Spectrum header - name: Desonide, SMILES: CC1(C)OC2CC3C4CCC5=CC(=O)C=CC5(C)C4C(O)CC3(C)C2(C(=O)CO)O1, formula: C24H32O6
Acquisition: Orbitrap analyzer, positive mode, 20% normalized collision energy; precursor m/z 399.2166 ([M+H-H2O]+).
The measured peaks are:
(147.0798, 54) [C10H11O+]; (155.0697, 11) [C8H11O3+]; (161.0957, 10) [C11H13O+];
(171.0799, 11) [C12H11O+]; (173.0955, 40) [C12H13O+]; (225.1270, 42) [C16H17O+];
(226.1344, 16) [C16H18O+]; (227.1427, 16) [C16H19O+]; (237.1264, 12) [C17H17O+];
(263.1415, 17) [C19H19O+]; (265.1580, 31) [C19H21O+]; (277.1582, 18) [C20H21O+];
(295.1685, 20) [C20H23O2+]; (305.1533, 23) [C21H21O2+]; (323.1639, 39) [C21H23O3+];
(341.1747, 17) [C21H25O4+]; (399.2167, 100) [C24H31O5+]
